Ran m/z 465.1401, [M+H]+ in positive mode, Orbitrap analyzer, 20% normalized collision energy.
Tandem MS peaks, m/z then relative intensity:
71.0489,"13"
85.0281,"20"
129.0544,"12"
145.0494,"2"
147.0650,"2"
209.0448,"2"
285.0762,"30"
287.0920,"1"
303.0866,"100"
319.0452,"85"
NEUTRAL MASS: 464.1319
FORMULA: C22H24O11
FRAGMENTS: 303.0866 C16H15O6+, 285.0762 C16H13O5+, 129.0544 C6H9O3+, 85.0281 C4H5O2+, 71.0489 C4H7O+
NEUTRAL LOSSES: C6H10O5 (an anhydrohexose) to 303.0866, C6H12O6 (a hexose) to 285.0762
SMILES: COc1cc(O)c2c(=O)cc(C3(O)C=CC(OC4OC(CO)C(O)C(O)C4O)C=C3)oc2c1
